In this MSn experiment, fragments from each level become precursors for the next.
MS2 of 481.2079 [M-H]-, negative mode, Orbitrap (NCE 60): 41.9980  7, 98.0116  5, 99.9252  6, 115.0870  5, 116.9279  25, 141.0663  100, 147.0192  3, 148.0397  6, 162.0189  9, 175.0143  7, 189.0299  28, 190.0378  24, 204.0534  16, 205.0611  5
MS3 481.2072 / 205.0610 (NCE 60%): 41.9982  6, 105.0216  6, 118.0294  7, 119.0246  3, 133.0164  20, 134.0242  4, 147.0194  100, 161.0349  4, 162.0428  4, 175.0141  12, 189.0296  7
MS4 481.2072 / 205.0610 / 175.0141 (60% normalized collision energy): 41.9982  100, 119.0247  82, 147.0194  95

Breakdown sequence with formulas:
C25H29N4O6-, minus C15H20N2O3 gives C10H9N2O3-, minus C2H6 gives C8H3N2O3-
Question: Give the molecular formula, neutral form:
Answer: C25H30N4O6
Question: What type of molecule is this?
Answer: Organic acids and derivatives > Carboxylic acids and derivatives > Amino acids, peptides, and analogues
Question: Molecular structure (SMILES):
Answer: O(C)c1cc2ncn(CC(=O)NC(C(=O)NCCc3ccc(O)cc3)C(C)C)c(=O)c2cc1OC
